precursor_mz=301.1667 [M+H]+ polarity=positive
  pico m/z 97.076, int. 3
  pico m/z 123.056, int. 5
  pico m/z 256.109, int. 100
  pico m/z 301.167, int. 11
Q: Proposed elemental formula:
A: C16H20N4O2
Q: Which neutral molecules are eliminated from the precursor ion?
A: C2H7N (dimethylamine or ethylamine) to 256.109
Q: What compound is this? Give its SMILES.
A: Cc1ccc(C(=O)N(C)C)cc1NC(=O)c1cnn(C)c1C
Q: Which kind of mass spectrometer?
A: Bruker timsTOF Pro 2
Q: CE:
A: 20 eV
Q: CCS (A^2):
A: 176.3
